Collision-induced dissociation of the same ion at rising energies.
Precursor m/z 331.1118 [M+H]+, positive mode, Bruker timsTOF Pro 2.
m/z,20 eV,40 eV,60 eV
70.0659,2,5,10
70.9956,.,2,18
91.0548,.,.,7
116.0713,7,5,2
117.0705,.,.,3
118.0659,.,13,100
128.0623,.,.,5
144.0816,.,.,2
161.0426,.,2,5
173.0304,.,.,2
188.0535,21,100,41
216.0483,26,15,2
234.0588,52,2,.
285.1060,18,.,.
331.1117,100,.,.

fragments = 285.1060 C16H17N2OS+; 216.0483 C12H10NOS+; 188.0535 C11H10NS+
formula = C17H18N2O3S
smiles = Cc1ccc(-c2nc(CC(=O)N3CCCC3C(=O)O)cs2)cc1
